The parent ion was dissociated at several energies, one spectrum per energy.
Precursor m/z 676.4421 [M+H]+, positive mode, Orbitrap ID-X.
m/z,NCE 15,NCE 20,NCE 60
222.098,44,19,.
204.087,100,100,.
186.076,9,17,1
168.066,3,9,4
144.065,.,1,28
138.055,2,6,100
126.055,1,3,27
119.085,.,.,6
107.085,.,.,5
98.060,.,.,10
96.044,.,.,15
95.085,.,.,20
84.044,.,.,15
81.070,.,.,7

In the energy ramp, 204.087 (C8H14NO5+) starts as the base peak and 138.055 (C7H8NO2+) ends as it.
Question: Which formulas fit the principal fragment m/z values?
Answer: 222.098 C8H16NO6+, 204.087 C8H14NO5+, 186.076 C8H12NO4+, 144.065 C6H10NO3+, 138.055 C7H8NO2+, 126.055 C6H8NO2+, 98.060 C5H8NO+, 96.044 C5H6NO+
Question: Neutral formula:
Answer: C38H61NO9
Question: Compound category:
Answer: Prenol lipids / Terpene glycosides
Question: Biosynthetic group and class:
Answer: Terpenoids / Triterpenoids / Oleanane triterpenoids
Question: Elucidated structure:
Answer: CC(=O)NC1C(OC2CCC3(C)C(CCC4(C)C3CC=C3C5CC(C)(C)CCC5(C(=O)O)C(O)CC34C)C2(C)C)OC(CO)C(O)C1O
